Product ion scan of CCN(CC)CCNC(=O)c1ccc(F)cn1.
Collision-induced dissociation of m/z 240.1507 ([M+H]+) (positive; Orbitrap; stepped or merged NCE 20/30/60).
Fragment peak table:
**major, >30%** 114.0349 / 123.0353 [C6H4FN2+] / 167.0618 [C8H8FN2O+]
**moderate, 5-30%** 45.0334 / 142.0300 / 240.1513 [C12H19FN3O+]
**minor, <5%** 74.0964 [C4H12N+] / 100.1121 [C6H14N+]
